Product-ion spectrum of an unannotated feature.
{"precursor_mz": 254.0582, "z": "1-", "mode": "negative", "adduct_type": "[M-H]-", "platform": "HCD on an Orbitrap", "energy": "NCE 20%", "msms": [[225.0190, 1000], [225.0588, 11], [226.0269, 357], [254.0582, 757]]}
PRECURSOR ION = C12H13ClNO3-
FRAGMENTS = 226.0269 C10H9ClNO3-, 225.0190 C10H8ClNO3-
FORMULA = C12H14ClNO3
RDBE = 6
GROUPS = amide, phenol, benzene ring, aryl chloride
SMILES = CCOc1cc(C(=O)NC2CC2)cc(Cl)c1O
